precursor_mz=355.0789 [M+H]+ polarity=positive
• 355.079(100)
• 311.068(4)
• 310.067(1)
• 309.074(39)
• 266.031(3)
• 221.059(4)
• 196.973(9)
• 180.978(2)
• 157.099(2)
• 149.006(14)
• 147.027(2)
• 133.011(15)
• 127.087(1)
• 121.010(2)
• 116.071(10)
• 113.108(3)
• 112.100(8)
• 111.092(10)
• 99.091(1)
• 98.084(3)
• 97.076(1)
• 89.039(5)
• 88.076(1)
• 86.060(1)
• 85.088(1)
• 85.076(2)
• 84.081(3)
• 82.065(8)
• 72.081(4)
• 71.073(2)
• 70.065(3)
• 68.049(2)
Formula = C15H18N2O4S2
Fragments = 309.074 C14H17N2O2S2+, 221.059 C7H13N2O4S+, 196.973 C8H5O2S2+, 133.011 C8H5S+, 116.071 C5H10NO2+, 112.100 C6H12N2+, 111.092 C6H11N2+, 82.065 C5H8N+
Groups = carboxylic acid; tertiary amine; sulfonamide; benzene ring; thiophene
Smiles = O=C(O)CN1CCCN(S(=O)(=O)c2csc3ccccc23)CC1
Name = 2-[4-(1-benzothiophene-3-sulfonyl)-1,4-diazepan-1-yl]acetic acid
Instrument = Bruker timsTOF Pro 2
Collision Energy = stepped 20/40/60 eV
Ccs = 177.7
